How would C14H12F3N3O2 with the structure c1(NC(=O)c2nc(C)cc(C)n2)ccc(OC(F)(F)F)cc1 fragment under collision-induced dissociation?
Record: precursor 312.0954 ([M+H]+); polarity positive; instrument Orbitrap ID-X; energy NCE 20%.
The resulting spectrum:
312.095 100 C14H13F3N3O2+
125.071 33
294.085 28 C14H11F3N3O+
109.076 16 C6H9N2+
153.066 7
